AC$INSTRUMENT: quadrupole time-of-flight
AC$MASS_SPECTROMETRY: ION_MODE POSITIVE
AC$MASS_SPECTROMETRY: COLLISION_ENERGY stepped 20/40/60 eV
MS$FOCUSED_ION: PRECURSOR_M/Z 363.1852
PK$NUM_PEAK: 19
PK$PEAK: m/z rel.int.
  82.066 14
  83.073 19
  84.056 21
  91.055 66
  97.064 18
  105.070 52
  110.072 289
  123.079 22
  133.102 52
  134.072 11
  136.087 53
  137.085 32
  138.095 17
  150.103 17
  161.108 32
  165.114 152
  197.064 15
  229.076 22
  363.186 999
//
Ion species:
[M+H]+
Determine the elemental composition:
C18H26N4O2S
SMILES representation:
CCC(C)c1ccc(S(=O)(=O)N2CCCC(c3n[nH]c(C)n3)C2)cc1
